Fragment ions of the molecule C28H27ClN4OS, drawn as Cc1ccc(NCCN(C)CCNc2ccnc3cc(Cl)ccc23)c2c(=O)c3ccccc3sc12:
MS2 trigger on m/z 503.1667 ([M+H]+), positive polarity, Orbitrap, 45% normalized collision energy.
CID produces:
Big peaks, >30%: m/z 205.053 262.111 268.079
Mid-size peaks, 5-30%: m/z 58.065 164.026 177.034 250.069 253.056 325.137
Small peaks, <5%: m/z 70.065 84.081 86.060 134.979 152.989 236.095 264.084
